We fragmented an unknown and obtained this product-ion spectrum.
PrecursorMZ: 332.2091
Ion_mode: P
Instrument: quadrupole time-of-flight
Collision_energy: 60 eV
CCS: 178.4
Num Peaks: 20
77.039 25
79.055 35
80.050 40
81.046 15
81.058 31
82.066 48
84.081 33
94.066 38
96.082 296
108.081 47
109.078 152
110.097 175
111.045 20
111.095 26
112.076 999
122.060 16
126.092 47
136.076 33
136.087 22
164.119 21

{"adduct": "[M+H]+", "neutral_mass": "331.2008", "precursor_ion": "C17H26N5O2+", "fragments": "112.076 C6H10NO+, 110.097 C7H12N+, 109.078 C6H9N2+, 96.082 C6H10N+, 82.066 C5H8N+", "diagnostic_ions": "84.081 = tetrahydropyridinium (piperidine type)", "formula": "C17H25N5O2", "rdbe": "8", "groups": "alcohol, tertiary amine, piperidine, pyrazole", "smiles": "Cn1nccc1CCN1CCCC(O)(Cc2nc(C3CC3)no2)C1", "name": "3-[(3-cyclopropyl-1,2,4-oxadiazol-5-yl)methyl]-1-[2-(1-methyl-1H-pyrazol-5-yl)ethyl]piperidin-3-ol"}
